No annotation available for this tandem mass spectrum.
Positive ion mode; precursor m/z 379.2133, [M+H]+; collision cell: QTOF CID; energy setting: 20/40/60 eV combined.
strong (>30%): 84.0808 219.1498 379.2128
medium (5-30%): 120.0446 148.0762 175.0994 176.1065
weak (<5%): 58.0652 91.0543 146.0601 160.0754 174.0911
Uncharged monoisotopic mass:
378.2056
Looking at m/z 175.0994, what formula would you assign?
C9H11N4+
Hallmark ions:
91.0543 = benzyl/tropylium
Which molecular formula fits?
C22H26N4O2
What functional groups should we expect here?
tertiary amine; aniline nitrogen; benzene ring
Proposed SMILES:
CCN1CC(CN(C)Cc2nc(Cc3ccccc3)no2)Oc2ccccc21
